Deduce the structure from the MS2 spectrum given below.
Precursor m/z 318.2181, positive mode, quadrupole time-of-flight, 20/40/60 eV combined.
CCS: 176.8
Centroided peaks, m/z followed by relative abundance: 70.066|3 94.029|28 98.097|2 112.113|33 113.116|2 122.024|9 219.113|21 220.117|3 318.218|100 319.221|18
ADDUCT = [M+H]+
FORMULA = C18H27N3O2
GROUPS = amide; phenol; tertiary amine; pyridine; piperidine
SMILES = CC1CCN(CC2CCCN(C(=O)c3cc(O)ccn3)C2)CC1
